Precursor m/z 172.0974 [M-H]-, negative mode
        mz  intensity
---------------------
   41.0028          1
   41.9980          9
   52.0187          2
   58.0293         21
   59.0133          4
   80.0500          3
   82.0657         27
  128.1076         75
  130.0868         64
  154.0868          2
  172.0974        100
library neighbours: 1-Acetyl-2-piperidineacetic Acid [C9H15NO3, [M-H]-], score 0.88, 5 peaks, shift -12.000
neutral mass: 173.1052
candidate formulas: C8H15NO3 (-3.0 ppm)
formula: C8H15NO3
neutral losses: C2H2O (ketene) to 130.0868, CO2 (carbon dioxide) to 128.1076
rdbe: 2
class: Fatty Acyls / Fatty acids and conjugates
smiles: CC(=O)NCCCCCC(=O)O
name: 6-Acetamidohexanoic acid
instrument: Orbitrap ID-X
collision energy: NCE 20/30/60 merged
